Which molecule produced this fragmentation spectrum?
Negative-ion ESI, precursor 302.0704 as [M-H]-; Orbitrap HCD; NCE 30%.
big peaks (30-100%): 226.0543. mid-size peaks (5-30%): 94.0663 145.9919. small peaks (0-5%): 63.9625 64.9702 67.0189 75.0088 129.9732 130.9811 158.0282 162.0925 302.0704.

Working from [M-H]-: M = 302.0704 + 1.0073 = 303.0777 Da.
Entry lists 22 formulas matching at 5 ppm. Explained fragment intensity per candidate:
C12H17NO6S +0.1 ppm, 100%
C10H19F2NO3S2 +0.8 ppm, 99%
C7H18ClN5O4S +2.9 ppm, 99%
Parsimony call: C12H17NO6S (+0.1 ppm, RDBE 5) beats C10H19F2NO3S2, which covers the fragments equally but needs more heteroatom kinds.
Major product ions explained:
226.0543 C10H12NO3S-, loss of C2H4O3
158.0282 C6H8NO2S-, loss of C6H8O4
145.9919 C4H4NO3S-, loss of C8H12O3
94.0663 C6H8N-, loss of C6H8O6S
64.9702 HO2S-, loss of C12H15NO4
Everything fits S(=O)(=O)(c1ccoc1)N1CCC(COC)(C(=O)O)CC1, a C12H17NO6S molecule.
